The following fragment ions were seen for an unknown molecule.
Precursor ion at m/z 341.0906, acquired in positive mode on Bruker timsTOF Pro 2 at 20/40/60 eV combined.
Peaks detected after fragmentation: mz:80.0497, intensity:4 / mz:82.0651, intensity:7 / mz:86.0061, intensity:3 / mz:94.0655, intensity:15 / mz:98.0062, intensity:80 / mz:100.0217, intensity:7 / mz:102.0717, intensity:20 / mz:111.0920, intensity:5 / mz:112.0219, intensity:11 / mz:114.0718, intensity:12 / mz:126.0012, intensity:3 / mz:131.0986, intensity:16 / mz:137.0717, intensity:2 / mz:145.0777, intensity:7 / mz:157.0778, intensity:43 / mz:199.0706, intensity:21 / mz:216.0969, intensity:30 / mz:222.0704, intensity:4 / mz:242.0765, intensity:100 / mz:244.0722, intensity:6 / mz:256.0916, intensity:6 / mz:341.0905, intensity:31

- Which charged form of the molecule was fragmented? [M+H]+
- So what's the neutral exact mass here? 340.0828
- Report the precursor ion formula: C14H18FN4OS2+
- Assign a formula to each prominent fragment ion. 242.0765 C10H13FN3OS+, 216.0969 C9H15FN3S+, 199.0706 C9H12FN2S+, 157.0778 C7H10FN2O+, 131.0986 C6H12FN2+, 102.0717 C5H9FN+, 98.0062 C4H4NS+, 94.0655 C6H8N+
- m/z 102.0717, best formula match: C5H9FN+
- What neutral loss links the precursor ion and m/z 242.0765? C4H5NS
- Top-ranked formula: C14H17FN4OS2
- What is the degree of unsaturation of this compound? 8
- Key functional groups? tertiary amine; urea; pyrrolidine; thiophene; thiazole
- Proposed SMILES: O=C(NCC1CC(F)CN1Cc1nccs1)Nc1ccsc1
